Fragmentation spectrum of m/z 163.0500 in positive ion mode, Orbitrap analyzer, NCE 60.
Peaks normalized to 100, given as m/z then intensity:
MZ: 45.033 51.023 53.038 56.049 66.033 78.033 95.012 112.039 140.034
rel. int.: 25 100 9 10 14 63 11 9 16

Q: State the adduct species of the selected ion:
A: [M+H-H2O]+
Q: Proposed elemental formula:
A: C8H8N2O3
Q: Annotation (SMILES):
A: CNC(=O)c1ccc(C(=O)O)cn1
